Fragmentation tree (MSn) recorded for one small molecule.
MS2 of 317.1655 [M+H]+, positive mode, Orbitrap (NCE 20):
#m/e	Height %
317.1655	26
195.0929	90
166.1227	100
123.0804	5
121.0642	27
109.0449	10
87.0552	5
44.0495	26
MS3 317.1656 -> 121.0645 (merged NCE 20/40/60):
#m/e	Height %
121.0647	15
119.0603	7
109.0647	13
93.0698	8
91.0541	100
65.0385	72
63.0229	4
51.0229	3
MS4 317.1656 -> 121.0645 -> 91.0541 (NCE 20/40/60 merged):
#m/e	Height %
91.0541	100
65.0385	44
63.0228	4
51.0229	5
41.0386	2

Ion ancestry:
C18H22FN2O2+ -(C10H13FN2O)-> C8H9O+ -(CH2O)-> C7H7+
FORMULA: C18H21FN2O2
SMILES: Cc1cc(C)cc(OCCNC(=O)NCc2ccc(F)cc2)c1
